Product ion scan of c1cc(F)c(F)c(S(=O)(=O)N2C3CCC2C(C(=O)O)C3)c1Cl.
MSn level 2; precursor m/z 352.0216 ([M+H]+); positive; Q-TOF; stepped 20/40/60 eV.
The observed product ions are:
68.051 <8%> [C4H6N+] 81.071 <6%> [C6H9+] 94.065 <15%> [C6H8N+] 95.073 <17%> [C6H9N+] 123.069 <81%> 138.056 <20%> 146.982 <39%> [C6H2ClF2+] 174.988 <24%> 210.943 <32%> [C6H2ClF2O2S+] 270.049 <29%> 306.016 <29%> [C12H11ClF2NO2S+] 334.011 <100%> [C13H11ClF2NO3S+]
Ion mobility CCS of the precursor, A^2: 162.0
